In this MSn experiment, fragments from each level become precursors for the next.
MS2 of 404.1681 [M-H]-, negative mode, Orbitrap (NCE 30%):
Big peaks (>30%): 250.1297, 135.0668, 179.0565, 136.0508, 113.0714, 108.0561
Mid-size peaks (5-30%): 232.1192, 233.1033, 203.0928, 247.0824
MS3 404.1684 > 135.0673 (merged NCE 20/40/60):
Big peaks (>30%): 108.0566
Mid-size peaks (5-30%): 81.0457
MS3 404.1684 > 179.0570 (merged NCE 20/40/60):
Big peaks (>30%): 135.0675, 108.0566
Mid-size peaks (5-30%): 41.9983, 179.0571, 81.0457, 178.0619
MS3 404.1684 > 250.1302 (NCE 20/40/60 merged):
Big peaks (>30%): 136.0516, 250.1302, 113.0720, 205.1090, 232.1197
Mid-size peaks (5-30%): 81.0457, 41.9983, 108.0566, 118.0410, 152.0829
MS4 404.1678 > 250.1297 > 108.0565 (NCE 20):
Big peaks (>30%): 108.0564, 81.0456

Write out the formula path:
C17H22N7O5- -(C11H15N3O5)-> C6H7N4-
C17H22N7O5- -(C10H15N3O3)-> C7H7N4O2-
C17H22N7O5- -(C6H6N2O3)-> C11H16N5O2- -(C6H10N2O2)-> C5H6N3-
What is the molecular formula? C17H23N7O5. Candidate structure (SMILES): CN1C(=O)CC(C(=O)NC(Cc2cnc[nH]2)C(=O)N2CCCC2C(N)=O)NC1=O. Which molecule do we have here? Taltirelin.
